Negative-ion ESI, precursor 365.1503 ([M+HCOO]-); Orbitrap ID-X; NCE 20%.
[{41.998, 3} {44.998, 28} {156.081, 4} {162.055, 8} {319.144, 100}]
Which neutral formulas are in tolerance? C20H20N2O2 (-1.2 ppm), C14H25ClF4O (-2.8 ppm), C14H26Cl2N4 (-4.2 ppm); 17 CHNOPSFCl formulas within 5 ppm
Determine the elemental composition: C20H20N2O2
Note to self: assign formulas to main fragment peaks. 319.144 C20H19N2O2-, 162.055 C9H8NO2-, 156.081 C11H10N-
Deduced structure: O=C(NCCc1ccc(O)cc1)C(c1ccccc1)n1cccc1
